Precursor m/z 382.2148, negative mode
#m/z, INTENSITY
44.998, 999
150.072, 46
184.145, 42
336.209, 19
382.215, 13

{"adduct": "[M+HCOO]-", "candidate_formulas": "C18H28FN3O2 (+0.1 ppm), C19H32NO2P (-1.4 ppm), C21H27N3O (+3.5 ppm); 9 CHNOPSFCl formulas within 5 ppm", "formula": "C18H28FN3O2", "precursor_ion": "C19H29FN3O4-", "fragments": "184.145 C9H18N3O-; 150.072 C9H9FN-", "smiles": "N(CC(CO)c1ccc(F)cc1)C(=O)NCC1CCCCN1CC", "name": "3-[(1-ethylpiperidin-2-yl)methyl]-1-[2-(4-fluorophenyl)-3-hydroxypropyl]urea", "instrument": "Orbitrap ID-X", "collision_energy": "20% (normalized)"}
